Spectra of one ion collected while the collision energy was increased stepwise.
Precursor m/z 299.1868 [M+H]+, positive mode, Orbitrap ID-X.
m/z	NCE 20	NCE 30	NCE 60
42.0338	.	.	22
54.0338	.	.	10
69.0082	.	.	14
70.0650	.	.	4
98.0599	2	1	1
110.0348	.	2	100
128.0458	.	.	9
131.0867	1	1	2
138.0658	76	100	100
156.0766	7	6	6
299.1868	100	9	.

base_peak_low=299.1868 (C17H23N4O+); base_peak_high=110.0348 (C4H4N3O+)
Suggest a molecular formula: C17H22N4O
Proposed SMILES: CCn1nc(C)c(C(=O)N2CCCCCc3ccccc32)n1
